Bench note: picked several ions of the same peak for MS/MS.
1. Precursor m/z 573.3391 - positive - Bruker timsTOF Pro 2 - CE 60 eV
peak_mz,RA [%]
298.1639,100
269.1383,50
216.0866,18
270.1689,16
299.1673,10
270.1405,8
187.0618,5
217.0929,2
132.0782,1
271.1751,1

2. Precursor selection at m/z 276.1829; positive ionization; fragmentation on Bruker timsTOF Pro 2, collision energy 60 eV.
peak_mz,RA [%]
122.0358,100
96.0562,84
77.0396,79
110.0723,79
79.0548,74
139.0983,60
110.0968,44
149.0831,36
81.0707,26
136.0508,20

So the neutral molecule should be 275.1749 from 573.3391 as [2M+Na]+, 275.1756 from 276.1829 as [M+H]+.
1. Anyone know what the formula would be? C14H21N5O
2. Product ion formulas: from the [M+H]+ precursor, 122.0358 C5H4N3O+; 110.0723 C5H8N3+; 96.0562 C4H6N3+; 79.0548 C6H7+; 77.0396 C6H5+
3. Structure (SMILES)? O=C(Nc1cc2n(n1)CCNC2)C1NCC12CCCC2
